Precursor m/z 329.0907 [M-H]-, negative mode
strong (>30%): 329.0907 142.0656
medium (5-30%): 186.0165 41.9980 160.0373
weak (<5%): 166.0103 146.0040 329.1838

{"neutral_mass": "330.0980", "formula": "C18H13F3N2O", "fragments": "160.0373 C7H5F3N-, 142.0656 C10H8N-, 41.9980 CNO-", "diagnostic_ions": "41.9980 = cyanate", "smiles": "Cc1nc2ccccc2cc1C(=O)Nc1ccc(C(F)(F)F)cc1", "instrument": "Orbitrap ID-X", "collision_energy": "NCE 20/45/60 merged"}
